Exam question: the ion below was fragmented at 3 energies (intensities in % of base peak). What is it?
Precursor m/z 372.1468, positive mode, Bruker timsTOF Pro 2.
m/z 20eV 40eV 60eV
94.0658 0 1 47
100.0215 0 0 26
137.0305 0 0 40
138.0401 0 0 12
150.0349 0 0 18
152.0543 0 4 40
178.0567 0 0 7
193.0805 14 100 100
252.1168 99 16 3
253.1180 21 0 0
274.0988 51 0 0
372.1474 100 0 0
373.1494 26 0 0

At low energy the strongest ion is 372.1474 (C16H23N5NaO2S+), but at high energy 193.0805 (C10H13N2S+) outgrows it.
1. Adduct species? [M+Na]+
2. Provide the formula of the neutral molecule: C16H23N5O2S
3. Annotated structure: Cc1csc(C2(NC(C)=O)CCN(C(C)c3nc(CC)no3)C2)n1
